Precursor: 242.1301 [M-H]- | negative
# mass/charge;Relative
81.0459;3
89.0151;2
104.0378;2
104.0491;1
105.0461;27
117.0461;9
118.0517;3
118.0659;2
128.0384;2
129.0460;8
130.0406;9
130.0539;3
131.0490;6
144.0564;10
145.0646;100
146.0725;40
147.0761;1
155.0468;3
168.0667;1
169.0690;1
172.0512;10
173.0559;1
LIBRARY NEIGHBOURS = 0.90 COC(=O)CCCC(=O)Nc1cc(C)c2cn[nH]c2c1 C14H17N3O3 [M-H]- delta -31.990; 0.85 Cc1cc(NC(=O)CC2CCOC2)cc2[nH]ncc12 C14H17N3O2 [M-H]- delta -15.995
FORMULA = C14H17N3O
FRAGMENTS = 172.0512 C9H6N3O-; 146.0725 C8H8N3-; 144.0564 C8H6N3-; 130.0406 C7H4N3-; 129.0460 C8H5N2-; 117.0461 C7H5N2-
SMILES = Cc1cc(NC(=O)C2CC2(C)C)cc2[nH]ncc12
INSTRUMENT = Bruker timsTOF Pro 2
COLLISION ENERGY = 60 eV
CCS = 160.4
